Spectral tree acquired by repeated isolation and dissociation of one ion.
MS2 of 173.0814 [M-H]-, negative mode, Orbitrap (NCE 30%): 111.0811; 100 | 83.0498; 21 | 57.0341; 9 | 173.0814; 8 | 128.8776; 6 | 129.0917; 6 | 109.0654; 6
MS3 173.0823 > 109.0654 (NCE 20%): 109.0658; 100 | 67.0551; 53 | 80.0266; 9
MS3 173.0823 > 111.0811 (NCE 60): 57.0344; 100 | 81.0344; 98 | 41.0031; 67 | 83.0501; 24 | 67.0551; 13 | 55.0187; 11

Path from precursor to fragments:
C8H13O4- -(CH4O3)-> C7H9O-
C8H13O4- -(CH2O3)-> C7H11O-
From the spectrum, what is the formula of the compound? C8H14O4. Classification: Fatty acids and conjugates. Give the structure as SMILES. O=C(O)CCCCCCC(=O)O. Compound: Octanedioic acid. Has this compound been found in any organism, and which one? Stellaria dichotoma, Rhodiola sacra, Trichosanthes tricuspidata, Trichosanthes kirilowii.
